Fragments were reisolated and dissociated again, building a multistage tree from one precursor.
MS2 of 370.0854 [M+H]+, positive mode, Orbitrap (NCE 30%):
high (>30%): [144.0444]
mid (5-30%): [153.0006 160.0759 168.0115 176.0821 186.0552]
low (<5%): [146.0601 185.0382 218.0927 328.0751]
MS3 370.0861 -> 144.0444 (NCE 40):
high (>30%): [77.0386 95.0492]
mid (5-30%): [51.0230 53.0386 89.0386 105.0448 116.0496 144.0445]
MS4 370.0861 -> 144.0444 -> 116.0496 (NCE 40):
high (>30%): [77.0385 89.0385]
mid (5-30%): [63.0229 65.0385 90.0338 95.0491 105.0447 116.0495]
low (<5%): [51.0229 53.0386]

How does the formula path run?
C18H16N3O4S+ -(C9H10N2O3S)-> C9H6NO+ -(CO)-> C8H6N+
Q: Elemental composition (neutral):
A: C18H15N3O4S
Q: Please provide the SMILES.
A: CC(=NNC(=O)c1c(-c2ccccc2)noc1C)c1ccc(C(=O)O)s1
